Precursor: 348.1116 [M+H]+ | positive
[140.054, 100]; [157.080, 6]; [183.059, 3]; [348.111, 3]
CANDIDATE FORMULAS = C16H23Cl2NO3 (-3.4 ppm), C13H16F3N5OS (+4.5 ppm), C10H23ClFN5OS2 (+7.7 ppm); 83 CHNOPSFCl formulas within 10 ppm
FORMULA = C13H16F3N5OS
SMILES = C(F)(F)(F)Cn1cc(NC(=O)NC(C)(C)c2ncc(C)s2)cn1
INSTRUMENT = Bruker timsTOF Pro 2
COLLISION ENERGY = 20 eV
